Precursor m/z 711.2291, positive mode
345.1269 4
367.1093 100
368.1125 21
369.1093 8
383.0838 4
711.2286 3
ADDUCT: [2M+Na]+
FORMULA: C18H20N2O3S
INSTRUMENT: Bruker timsTOF Pro 2
COLLISION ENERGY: 20 eV
CCS: 267.5
